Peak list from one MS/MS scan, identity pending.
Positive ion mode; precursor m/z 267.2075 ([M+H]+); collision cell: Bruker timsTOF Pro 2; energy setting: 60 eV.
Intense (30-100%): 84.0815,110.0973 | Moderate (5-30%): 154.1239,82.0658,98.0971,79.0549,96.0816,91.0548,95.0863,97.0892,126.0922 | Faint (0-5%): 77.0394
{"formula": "C15H26N2O2", "smiles": "O=C(CN1CCCC2COCCC21)N1CCCCC1"}
